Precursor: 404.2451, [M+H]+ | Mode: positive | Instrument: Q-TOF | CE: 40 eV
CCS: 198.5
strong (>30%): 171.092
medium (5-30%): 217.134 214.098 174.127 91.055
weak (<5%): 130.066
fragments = 217.134 C13H17N2O+; 214.098 C12H12N3O+; 174.127 C12H16N+; 171.092 C11H11N2+; 91.055 C7H7+
diagnostic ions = 91.055 = benzyl/tropylium
formula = C24H29N5O
rdbe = 13
smiles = Cn1ccnc1C(NC(=O)NC1CCN(Cc2ccccc2)CC1)c1ccccc1
